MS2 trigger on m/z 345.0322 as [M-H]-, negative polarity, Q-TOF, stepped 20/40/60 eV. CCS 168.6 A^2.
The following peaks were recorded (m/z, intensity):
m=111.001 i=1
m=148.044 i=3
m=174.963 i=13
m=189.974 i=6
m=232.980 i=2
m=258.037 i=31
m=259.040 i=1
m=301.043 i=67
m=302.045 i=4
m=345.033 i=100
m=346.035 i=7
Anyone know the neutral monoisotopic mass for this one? 346.0390
Ion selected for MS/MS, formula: C13H14ClN2O5S-
Assign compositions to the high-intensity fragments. 301.043 C12H14ClN2O3S-, 258.037 C11H13ClNO2S-, 189.974 C6H5ClNO2S-, 174.963 C6H4ClO2S-
The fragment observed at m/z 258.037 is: C11H13ClNO2S-
Parent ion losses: CO2 (carbon dioxide) to 301.043
Formula: C13H15ClN2O5S
Hydrogen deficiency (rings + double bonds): 7
Please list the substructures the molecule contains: carboxylic acid; amide; sulfonamide; benzene ring; piperidine; aryl chloride
Structure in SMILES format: NC(=O)c1cc(Cl)cc(S(=O)(=O)N2CCCC(C(=O)O)C2)c1
